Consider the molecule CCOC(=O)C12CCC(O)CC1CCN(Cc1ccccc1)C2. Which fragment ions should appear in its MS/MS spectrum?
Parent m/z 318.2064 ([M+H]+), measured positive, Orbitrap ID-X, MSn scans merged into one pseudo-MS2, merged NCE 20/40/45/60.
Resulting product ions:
41.0386; I=3 C3H5+ / 51.0229; I=4 C4H3+ / 63.0229; I=5 C5H3+ / 65.0385; I=40 C5H5+ / 91.0541; I=100 C7H7+ / 226.1591; I=46 C16H20N+ / 244.1695; I=13 C16H22NO+ / 272.1645; I=16 C17H22NO2+ / 318.2062; I=22 C19H28NO3+
